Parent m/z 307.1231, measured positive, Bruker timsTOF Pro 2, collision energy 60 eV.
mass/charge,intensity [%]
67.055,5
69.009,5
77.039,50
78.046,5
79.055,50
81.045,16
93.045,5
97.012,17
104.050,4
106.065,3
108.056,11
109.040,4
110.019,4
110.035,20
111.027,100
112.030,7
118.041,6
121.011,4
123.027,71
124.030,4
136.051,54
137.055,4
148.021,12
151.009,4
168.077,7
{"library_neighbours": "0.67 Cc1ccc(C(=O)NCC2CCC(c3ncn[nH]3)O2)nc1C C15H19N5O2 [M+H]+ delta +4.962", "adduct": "[M+H]+", "formula": "C14H18N4O2S", "name": "N-[1-(2-methoxyethyl)-1H-pyrazol-3-yl]-4H,5H,6H,7H-thieno[3,2-c]pyridine-5-carboxamide", "smiles": "C(=O)(Nc1ccn(CCOC)n1)N1CCc2sccc2C1"}
